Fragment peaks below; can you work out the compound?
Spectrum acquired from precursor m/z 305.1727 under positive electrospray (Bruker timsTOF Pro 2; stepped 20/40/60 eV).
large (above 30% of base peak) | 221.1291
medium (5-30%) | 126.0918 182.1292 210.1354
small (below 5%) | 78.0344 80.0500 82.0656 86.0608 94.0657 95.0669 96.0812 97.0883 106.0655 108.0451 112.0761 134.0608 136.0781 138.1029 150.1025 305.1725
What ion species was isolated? [M+H]+
What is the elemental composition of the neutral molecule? C14H20N6O2
Best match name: 3-{[(2S,4R)-4-methoxy-1-[(1-methyl-1H-1,2,3,4-tetrazol-5-yl)methyl]pyrrolidin-2-yl]methoxy}pyridine
Top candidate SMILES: COC1CC(COc2cccnc2)N(Cc2nnnn2C)C1
